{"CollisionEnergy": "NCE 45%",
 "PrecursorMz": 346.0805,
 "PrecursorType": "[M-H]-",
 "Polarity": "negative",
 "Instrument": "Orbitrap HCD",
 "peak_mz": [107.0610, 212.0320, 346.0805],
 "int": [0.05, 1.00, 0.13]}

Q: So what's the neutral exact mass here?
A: 347.0882
Q: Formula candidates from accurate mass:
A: C9H16F3N5O4S (+0.8 ppm), C17H12F3N3O2 (-1.1 ppm), C8H14F4N7O2P (-1.4 ppm), C19H16ClF2NO (-3.1 ppm), C12H21ClF2NO4P (+3.7 ppm); 45 CHNOPSFCl formulas within 5 ppm
Q: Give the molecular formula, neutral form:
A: C17H12F3N3O2
Q: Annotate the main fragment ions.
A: 107.0610 C6H7N2-
Q: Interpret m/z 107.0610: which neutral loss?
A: C11H4F3NO2
Q: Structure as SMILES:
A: Cc1ccnc(NC(=O)c2c[nH]c3c(C(F)(F)F)cccc3c2=O)c1
